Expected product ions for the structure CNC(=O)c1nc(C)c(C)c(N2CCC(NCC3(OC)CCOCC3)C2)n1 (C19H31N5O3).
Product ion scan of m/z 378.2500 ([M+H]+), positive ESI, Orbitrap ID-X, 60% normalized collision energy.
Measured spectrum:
|Ion m/z|Int.|label|
|-----|-----|-----|
|97.0647|20|C6H9O+|
|133.0759|23|C8H9N2+|
|146.0712|28|C8H8N3+|
|148.0868|36|C8H10N3+|
|157.0760|39|C10H9N2+|
|163.0979|32|C8H11N4+|
|174.1027|100|C10H12N3+|
|176.1183|18|C10H14N3+|
|187.0979|46|C10H11N4+|
|192.1132|43|C10H14N3O+|
|193.1084|25|C9H13N4O+|
|205.1085|49|C10H13N4O+|
|215.1294|34|C12H15N4+|
|233.1399|45|C12H17N4O+|
|259.1554|20|C14H19N4O+|
